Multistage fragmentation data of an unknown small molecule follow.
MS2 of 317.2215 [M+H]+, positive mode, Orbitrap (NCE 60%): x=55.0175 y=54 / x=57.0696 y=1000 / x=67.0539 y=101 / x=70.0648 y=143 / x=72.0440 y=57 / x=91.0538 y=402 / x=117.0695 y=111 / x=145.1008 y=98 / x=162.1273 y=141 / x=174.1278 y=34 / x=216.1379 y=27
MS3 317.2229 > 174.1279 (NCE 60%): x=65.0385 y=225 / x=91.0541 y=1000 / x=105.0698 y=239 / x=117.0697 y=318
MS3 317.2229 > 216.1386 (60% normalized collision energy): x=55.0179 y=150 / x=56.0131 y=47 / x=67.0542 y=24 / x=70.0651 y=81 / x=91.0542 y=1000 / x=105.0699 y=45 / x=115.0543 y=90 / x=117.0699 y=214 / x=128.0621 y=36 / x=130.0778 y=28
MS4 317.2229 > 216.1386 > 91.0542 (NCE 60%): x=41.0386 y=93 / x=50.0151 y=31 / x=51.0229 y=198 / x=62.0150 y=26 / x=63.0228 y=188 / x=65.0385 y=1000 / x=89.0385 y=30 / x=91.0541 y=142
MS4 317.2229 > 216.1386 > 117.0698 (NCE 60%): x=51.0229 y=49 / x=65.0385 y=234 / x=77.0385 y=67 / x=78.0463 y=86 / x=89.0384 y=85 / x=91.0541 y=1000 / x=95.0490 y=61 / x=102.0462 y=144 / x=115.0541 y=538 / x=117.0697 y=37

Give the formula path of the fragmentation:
C19H29N2O2+ -(C7H13NO2)-> C12H16N+
C19H29N2O2+ -(C5H11NO)-> C14H18NO+ -(C7H11NO)-> C7H7+
C19H29N2O2+ -(C5H11NO)-> C14H18NO+ -(C5H9NO)-> C9H9+
From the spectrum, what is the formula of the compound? C19H28N2O2. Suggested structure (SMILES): CC(C)(C)C(=O)NCCC(=O)N1CCCC1Cc1ccccc1.
